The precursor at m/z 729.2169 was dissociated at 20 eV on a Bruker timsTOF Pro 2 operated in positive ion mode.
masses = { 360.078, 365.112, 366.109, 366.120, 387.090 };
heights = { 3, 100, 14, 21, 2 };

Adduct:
[2M+H]+
Molecular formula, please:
C18H15F3N2O3
Which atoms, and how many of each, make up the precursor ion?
C36H31F6N4O6+
